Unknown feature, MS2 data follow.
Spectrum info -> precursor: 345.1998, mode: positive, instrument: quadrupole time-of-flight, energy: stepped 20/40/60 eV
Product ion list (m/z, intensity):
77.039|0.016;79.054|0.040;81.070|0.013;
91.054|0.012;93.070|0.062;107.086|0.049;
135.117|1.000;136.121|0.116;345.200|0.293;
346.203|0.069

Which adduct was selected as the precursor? [M+H]+
What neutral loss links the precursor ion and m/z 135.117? C10H14N2OS
Suggest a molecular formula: C20H28N2OS
Rings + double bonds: 8
Translate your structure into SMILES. Cc1csc(C2CCN(C(=O)C34CC5CC(CC(C5)C3)C4)CC2)n1
